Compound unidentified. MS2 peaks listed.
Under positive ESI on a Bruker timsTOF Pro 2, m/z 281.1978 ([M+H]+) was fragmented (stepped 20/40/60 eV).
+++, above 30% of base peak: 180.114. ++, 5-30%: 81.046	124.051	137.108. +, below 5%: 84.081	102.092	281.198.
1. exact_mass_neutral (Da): 280.1899
2. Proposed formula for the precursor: C14H25N4O2+
3. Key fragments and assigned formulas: 180.114 C9H14N3O+; 137.108 C8H13N2+; 81.046 C4H5N2+
4. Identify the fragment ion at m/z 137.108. C8H13N2+
5. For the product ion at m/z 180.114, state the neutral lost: C5H11NO
6. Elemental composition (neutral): C14H24N4O2
7. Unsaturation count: 5
8. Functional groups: alcohol, urea, piperidine, imidazole
9. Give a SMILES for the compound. CC(C)Cn1ccnc1CNC(=O)N1CCCC(O)C1
